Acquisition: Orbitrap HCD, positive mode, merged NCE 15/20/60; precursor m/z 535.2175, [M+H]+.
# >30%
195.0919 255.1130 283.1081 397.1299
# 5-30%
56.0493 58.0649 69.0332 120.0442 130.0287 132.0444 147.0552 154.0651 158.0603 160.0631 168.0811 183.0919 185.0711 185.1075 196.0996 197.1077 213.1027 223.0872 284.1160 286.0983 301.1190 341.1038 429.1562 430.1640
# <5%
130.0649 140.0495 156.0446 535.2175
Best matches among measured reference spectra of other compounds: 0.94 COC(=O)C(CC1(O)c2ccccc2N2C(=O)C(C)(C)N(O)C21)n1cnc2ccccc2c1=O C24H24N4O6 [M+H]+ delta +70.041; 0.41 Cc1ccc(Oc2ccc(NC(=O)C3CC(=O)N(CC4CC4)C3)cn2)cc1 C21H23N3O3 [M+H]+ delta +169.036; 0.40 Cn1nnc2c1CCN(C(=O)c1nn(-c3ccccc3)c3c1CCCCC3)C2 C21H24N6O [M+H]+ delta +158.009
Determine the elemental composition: C28H30N4O7
Label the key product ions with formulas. 397.1299 C23H17N4O3+, 283.1081 C16H15N2O3+, 255.1130 C15H15N2O2+
Which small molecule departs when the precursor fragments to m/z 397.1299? C5H14O4
Q: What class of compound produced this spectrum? Amino acids, peptides, and analogues
Structure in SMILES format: COC(=O)C(CC1(OC(=O)C(C)C)c2ccccc2N2C(=O)C(C)(C)N(O)C21)n1cnc2ccccc2c1=O
